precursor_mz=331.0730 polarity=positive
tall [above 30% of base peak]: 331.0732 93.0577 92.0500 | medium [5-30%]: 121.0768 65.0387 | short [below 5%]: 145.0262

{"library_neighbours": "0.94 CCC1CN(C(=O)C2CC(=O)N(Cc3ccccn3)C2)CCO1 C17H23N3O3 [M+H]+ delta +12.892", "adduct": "[M+H]+", "neutral_mass": "330.0650", "candidate_formulas": "C14H13F3N2O2S (+2.2 ppm), C16H14N2O4S (-5.2 ppm), C10H17Cl2F5N2 (-9.6 ppm); 98 CHNOPSFCl formulas within 10 ppm", "formula": "C14H13F3N2O2S", "precursor_ion": "C14H14F3N2O2S+", "smiles": "CN(Cc1ccccn1)S(=O)(=O)c1ccc(C(F)(F)F)cc1", "instrument": "Bruker timsTOF Pro 2", "collision_energy": "20/40/60 eV combined", "ccs": "170.6"}
